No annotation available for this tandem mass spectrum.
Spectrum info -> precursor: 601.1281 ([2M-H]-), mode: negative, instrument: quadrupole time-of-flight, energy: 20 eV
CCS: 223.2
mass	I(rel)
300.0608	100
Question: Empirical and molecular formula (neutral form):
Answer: C12H10F3N3O3
Question: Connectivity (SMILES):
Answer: CC(NC(=O)Cc1cc(F)c(F)cc1F)c1noc(O)n1
